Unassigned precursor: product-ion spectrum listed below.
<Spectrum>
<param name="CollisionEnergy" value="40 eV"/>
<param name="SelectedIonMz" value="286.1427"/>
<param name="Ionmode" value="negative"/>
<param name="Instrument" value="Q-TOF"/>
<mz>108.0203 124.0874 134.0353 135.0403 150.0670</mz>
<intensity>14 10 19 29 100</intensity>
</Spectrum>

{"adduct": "[M-H]-", "formula": "C13H17N7O", "smiles": "CC(C)c1cc(NC(=O)Nc2ccn(CCC#N)n2)[nH]n1"}
